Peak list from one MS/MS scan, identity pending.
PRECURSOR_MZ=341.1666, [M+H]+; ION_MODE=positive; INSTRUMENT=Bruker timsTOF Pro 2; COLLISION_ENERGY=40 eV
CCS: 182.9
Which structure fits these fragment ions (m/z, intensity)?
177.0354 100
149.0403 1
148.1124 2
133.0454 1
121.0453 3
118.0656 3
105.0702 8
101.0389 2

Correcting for [M+H]+, the parent compound comes out at 341.1666 - 1.0073 = 340.1593 Da.
Formula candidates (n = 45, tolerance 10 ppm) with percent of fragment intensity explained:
C13H21FN8S -0.2 ppm, 100%
C20H21FN2O2 +1.8 ppm, 100%
C12H20N8O4 -4.2 ppm, 100%
No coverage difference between C20H21FN2O2 and C12H20N8O4 was observed; formula = C20H21FN2O2 (+1.8 ppm, RDBE 11).
Fragment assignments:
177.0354 C10H6FO2+, loss of C10H16N2
105.0702 C8H9+, loss of C12H13FN2O2
The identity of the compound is Cc1c(C(=O)NCc2ccccc2CN(C)C)oc2ccc(F)cc12, formula C20H21FN2O2.
